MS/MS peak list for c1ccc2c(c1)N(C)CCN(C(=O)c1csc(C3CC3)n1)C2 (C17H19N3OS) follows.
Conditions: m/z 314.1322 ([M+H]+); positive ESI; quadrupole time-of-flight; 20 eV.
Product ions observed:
**intense [above 30% of base peak]** 314.1330 195.0596 146.0971
**moderate [5-30%]** 152.0169 169.0438 296.1226
**faint [below 5%]** 131.0736 193.0438 162.1159
